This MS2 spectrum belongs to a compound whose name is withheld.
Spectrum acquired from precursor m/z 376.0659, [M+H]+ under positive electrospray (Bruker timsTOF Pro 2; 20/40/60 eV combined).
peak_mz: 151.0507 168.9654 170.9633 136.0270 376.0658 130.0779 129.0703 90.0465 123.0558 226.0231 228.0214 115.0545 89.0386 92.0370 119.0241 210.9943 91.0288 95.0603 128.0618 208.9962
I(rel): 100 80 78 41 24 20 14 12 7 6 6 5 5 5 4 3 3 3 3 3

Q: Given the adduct [M+H]+, what is the neutral mass? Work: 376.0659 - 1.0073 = 375.0586 Da.
Allowing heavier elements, C17H18BrN3O2 fits at +1.0 ppm (RDBE 10).
Observed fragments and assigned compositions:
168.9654 C7H6Br+, loss of C10H13N3O2
151.0507 C7H7N2O2+, loss of C10H12BrN
136.0270 C6H4N2O2+, loss of C11H15BrN
130.0779 C10H10+, loss of C7H9BrN3O2
129.0703 C10H9+, loss of C7H10BrN3O2
Substructure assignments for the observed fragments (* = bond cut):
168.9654 *Cc1ccccc1Br
151.0507 *C(=O)Nc1cccnc1OC
136.0270 *Oc1ncccc1NC(*)=O
The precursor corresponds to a C17H18BrN3O2 species with structure COc1ncccc1NC(=O)N1CC(Cc2ccccc2Br)C1.
